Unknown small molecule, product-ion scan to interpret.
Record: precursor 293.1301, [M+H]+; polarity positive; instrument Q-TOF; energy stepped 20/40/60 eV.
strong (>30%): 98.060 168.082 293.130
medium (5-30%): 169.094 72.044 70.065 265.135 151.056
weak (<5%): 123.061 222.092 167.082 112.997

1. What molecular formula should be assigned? C15H17FN2O3
2. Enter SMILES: O=C1CCCC(C(=O)N2CCOc3cccc(F)c3C2)N1
3. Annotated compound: (6R)-6-(6-fluoro-2,3,4,5-tetrahydro-1,4-benzoxazepine-4-carbonyl)piperidin-2-one
